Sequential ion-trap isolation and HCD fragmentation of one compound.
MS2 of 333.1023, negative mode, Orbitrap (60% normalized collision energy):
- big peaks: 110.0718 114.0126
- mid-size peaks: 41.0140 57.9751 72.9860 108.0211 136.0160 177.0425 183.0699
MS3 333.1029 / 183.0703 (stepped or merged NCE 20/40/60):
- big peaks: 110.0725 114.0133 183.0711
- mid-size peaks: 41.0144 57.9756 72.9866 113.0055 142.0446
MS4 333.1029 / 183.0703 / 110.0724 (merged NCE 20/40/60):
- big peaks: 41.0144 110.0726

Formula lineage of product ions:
C15H17N4O3S-, minus C8H6O3 gives C7H11N4S-
Q: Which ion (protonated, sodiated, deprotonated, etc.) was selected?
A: [M-H]-
Q: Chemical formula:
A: C15H18N4O3S
Q: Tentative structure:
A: c1(O)cc(OC)ccc1C(=O)N1CCN(c2nnc(C)s2)CC1
